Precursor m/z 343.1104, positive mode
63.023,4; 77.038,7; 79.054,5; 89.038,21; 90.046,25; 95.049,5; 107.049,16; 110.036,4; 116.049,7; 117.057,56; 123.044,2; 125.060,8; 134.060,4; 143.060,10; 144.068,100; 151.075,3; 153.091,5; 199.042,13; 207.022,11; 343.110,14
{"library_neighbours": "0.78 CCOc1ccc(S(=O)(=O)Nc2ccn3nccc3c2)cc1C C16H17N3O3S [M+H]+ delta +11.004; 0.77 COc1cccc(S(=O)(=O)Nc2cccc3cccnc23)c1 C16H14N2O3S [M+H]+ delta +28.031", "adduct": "[M+H]+", "formula": "C18H18N2O3S", "fragments": "199.042 C9H11O3S+; 144.068 C9H8N2+; 107.049 C7H7O+; 90.046 C7H6+; 89.038 C7H5+", "diagnostic_ions": "77.038 = phenyl", "groups": "aniline nitrogen; sulfonamide; benzene ring; pyridine", "smiles": "c1(OCC)cc(C)ccc1S(=O)(=O)Nc1cccc2cccnc12", "instrument": "Orbitrap ID-X, MSn scans merged into one pseudo-MS2", "collision_energy": "stepped or merged NCE 20/30/40/60"}
